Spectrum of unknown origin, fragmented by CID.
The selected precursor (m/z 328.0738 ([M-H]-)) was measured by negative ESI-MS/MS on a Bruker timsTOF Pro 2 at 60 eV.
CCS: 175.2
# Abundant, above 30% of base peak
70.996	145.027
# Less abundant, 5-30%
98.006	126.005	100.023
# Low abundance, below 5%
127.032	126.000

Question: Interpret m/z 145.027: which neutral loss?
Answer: C7H9N3OS
Question: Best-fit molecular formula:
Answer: C14H14F3N3OS
Question: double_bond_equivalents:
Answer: 8
Question: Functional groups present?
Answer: urea; benzene ring; thiazole; trifluoromethyl
Question: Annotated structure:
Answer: Cc1ncsc1CNC(=O)NCc1cccc(C(F)(F)F)c1
